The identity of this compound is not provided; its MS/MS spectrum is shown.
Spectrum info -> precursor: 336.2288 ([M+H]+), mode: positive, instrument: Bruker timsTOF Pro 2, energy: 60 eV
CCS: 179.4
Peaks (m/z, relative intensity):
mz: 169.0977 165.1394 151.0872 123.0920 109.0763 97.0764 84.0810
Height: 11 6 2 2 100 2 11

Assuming [M+H]+, subtracting the adduct gives 336.2288 - 1.0073 = 335.2215 Da for the neutral.
Formula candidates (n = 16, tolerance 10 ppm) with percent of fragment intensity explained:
C18H29N3O3 +1.9 ppm, 100%
C12H30N7O2P +5.0 ppm, 98%
C11H26FN9O2 +6.5 ppm, 98%
C14H25N9O +9.9 ppm, 92%
Best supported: C18H29N3O3, mass error +1.9 ppm, RDBE 6.
Breaking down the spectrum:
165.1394 C10H17N2+, loss of C8H13NO3
109.0763 C6H9N2+, loss of C12H21NO3
84.0810 C5H10N+, loss of C13H20N2O3; tetrahydropyridinium (piperidine type)
Rough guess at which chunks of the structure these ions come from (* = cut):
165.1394 *Cc1c(C)nn(CC(C)C)c1C
84.0810 *C1CCCCN1*
The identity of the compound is Cc1nn(CC(C)C)c(C)c1CCC(=O)N1CCCCC1C(=O)O, formula C18H29N3O3.
